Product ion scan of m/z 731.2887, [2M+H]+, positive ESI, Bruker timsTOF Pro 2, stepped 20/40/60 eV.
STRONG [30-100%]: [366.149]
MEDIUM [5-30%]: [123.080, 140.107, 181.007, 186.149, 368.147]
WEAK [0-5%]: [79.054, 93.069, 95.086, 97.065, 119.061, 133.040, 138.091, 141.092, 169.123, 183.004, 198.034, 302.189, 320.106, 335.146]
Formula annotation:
C17H23N3O4S
What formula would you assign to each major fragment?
320.106 C15H18N3O3S+, 186.149 C10H20NO2+, 181.007 C7H5N2O2S+, 140.107 C8H14NO+, 123.080 C8H11O+, 93.069 C7H9+
Q: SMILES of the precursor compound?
CCOC1CC(NS(=O)(=O)c2c[nH]c3ncccc23)C12CCOCC2
